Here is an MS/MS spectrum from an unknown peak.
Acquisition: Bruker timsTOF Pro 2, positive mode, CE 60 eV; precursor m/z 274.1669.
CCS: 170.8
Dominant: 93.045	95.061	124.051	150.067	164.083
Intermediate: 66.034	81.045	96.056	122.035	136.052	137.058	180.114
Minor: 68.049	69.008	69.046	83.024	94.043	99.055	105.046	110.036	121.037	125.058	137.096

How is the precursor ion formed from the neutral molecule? [M+H]+. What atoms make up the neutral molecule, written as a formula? C14H19N5O. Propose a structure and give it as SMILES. Cc1cnc(C(=O)Nc2cc(C(C)(C)C)nn2C)cn1.
